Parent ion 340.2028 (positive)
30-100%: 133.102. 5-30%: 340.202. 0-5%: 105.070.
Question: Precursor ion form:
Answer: [M+H]+
Question: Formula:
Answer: C20H25N3O2
Question: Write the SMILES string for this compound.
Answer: c1cc(CN2CCN(C(=O)c3cc[nH]c(=O)c3)CC2)ccc1C(C)C
Question: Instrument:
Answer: Bruker timsTOF Pro 2
Question: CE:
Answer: 20 eV
Question: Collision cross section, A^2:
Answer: 194.9
